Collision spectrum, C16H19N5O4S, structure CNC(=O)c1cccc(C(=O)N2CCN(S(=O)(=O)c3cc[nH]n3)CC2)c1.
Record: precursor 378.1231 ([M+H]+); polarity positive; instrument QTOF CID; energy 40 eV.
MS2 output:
major, 30-100%: [162.0555 [C9H8NO2+]]
moderate, 5-30%: [134.0602 [C8H8NO+], 106.0653 [C7H8N+], 133.0287 [C8H5O2+]]
minor, 0-5%: [347.0809 [C15H15N4O4S+], 103.0181 [C7H3O+]]
